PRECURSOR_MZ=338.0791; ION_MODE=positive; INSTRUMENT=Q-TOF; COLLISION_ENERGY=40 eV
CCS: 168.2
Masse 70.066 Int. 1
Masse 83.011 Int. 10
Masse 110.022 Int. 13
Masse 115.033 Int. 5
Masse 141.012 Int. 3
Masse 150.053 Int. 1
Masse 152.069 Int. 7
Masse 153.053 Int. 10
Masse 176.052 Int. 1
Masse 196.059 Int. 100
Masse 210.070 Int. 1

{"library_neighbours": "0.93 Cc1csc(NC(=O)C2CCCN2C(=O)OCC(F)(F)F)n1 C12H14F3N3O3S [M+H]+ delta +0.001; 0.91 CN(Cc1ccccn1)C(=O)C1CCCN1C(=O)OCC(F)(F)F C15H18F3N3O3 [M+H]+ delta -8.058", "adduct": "[M+H]+", "formula": "C12H14F3N3O3S", "fragments": "152.069 C6H9F3N+, 110.022 C3H3F3N+, 83.011 C2H2F3+", "smiles": "C(=O)(OCC(F)(F)F)N1CCCC1C(=O)N(C)c1nccs1"}
